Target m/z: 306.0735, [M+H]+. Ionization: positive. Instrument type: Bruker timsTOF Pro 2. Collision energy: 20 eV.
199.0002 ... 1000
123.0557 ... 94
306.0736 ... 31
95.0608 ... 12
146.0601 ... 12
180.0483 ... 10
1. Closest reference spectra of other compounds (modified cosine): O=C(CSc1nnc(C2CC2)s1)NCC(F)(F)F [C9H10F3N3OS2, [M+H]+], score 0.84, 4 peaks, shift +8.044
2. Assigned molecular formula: C14H15N3OS2
3. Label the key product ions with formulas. 199.0002 C7H7N2OS2+
4. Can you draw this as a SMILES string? C(Sc1nnc(C2CC2)s1)C(=O)N(C)c1ccccc1
